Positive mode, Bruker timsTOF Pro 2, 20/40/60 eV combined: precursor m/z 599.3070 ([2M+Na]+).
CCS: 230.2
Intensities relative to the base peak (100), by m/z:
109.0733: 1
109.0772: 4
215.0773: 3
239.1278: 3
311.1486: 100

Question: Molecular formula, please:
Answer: C15H20N4O2
Question: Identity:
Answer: 3-{[(1-ethyl-1H-imidazol-2-yl)methyl][(pyridin-3-yl)methyl]amino}propanoic acid
Question: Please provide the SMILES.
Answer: CCn1ccnc1CN(CCC(=O)O)Cc1cccnc1
